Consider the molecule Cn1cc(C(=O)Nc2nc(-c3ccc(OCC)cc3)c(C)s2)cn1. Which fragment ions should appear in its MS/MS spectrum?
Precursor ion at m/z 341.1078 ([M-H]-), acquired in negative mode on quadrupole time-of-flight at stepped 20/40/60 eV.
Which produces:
81.046 | 9 = C4H5N2-
106.042 | 6 = C5H4N3-
149.047 | 95
233.075 | 3 = C12H13N2OS-
312.069 | 26 = C15H12N4O2S-
341.108 | 100 = C17H17N4O2S-
Ion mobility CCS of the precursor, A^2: 194.6
